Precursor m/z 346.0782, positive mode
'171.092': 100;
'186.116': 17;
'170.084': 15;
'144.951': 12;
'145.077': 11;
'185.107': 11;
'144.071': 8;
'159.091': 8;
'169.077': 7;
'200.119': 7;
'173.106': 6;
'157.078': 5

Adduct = [M+H]+
Candidate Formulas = C17H16ClN3OS (+1.9 ppm), C7H16F5N5OS2 (-2.1 ppm), C8H17F5N3O2PS (+2.9 ppm), C18H11N5OS (+7.2 ppm), C14H20ClN3OS2 (-7.8 ppm); 92 CHNOPSFCl formulas within 10 ppm
Formula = C17H16ClN3OS
Smiles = Cn1c(C2CC2)nc2cc(CNC(=O)c3ccc(Cl)s3)ccc21
Instrument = Bruker timsTOF Pro 2
Collision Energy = 60 eV
Ccs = 188.9
